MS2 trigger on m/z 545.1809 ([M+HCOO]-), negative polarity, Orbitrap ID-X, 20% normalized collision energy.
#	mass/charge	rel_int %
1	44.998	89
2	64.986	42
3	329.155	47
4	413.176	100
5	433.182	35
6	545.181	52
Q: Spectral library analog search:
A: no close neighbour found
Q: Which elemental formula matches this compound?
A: C25H31F3O5S
Q: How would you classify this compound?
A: Lipids and lipid-like molecules > Steroids and steroid derivatives > Steroid esters
Q: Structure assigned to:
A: Fluticasone propionate
Q: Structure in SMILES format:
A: CCC(=O)OC1(C(=O)SCF)C(C)CC2C3CC(F)C4=CC(=O)C=CC4(C)C3(F)C(O)CC21C
